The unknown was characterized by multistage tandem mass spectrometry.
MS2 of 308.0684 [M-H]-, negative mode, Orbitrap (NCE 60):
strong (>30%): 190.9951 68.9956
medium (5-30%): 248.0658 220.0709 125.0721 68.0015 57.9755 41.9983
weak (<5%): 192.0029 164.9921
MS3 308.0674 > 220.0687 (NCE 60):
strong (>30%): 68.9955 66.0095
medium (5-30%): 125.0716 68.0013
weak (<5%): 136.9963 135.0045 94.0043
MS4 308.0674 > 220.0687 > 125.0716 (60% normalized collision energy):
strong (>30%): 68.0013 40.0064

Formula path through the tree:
C11H13F3N3O2S- -(FH5O2S)-> C11H8F2N3-
1. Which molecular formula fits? C11H14F3N3O2S
2. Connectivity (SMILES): CC(C)(C)C(=O)NC1(C(F)(F)F)N=C2SCCN2C1=O
3. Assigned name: 2,2-dimethyl-N-[5-oxo-6-(trifluoromethyl)-2,3,5,6-tetrahydroimidazo[2,1-b][1,3]thiazol-6-yl]propanamide
